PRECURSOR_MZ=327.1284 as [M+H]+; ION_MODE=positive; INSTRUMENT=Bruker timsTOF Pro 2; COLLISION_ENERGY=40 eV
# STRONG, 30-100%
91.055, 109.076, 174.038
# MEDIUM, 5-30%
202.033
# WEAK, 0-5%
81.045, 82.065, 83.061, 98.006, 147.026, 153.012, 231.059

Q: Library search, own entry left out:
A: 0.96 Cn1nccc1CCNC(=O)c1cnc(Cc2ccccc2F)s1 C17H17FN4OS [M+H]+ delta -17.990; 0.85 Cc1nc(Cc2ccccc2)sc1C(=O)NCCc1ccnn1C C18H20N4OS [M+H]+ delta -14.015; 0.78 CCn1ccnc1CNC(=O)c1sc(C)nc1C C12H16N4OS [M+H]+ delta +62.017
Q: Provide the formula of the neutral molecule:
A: C17H18N4OS
Q: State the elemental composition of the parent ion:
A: C17H19N4OS+
Q: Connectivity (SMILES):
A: Cn1nccc1CCNC(=O)c1cnc(Cc2ccccc2)s1
